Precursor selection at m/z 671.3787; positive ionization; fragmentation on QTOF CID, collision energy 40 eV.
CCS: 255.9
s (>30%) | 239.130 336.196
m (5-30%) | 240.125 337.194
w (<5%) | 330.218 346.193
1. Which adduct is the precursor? [2M+H]+
2. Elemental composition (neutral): C18H21N7
3. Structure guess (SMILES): CCc1nncn1CCNc1nc(-c2cccnc2)nc2c1CCC2
4. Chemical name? N-[2-(3-ethyl-4H-1,2,4-triazol-4-yl)ethyl]-2-(pyridin-3-yl)-5H,6H,7H-cyclopenta[d]pyrimidin-4-amine
